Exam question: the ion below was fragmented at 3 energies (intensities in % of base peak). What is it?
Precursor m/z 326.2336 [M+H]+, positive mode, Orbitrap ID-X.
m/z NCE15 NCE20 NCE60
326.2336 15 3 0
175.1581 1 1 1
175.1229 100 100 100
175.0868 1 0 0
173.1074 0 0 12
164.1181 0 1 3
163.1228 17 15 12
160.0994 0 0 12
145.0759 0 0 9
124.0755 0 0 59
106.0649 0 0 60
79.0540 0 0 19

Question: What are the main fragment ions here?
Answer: 175.1229 C11H15N2+, 173.1074 C11H13N2+, 163.1228 C10H15N2+, 160.0994 C10H12N2+, 106.0649 C7H8N+
Question: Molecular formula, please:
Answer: C19H27N5
Question: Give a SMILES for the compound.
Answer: CC(C)(C)c1ccnc(NCc2ccc(C)nc2N2CCCC2)n1
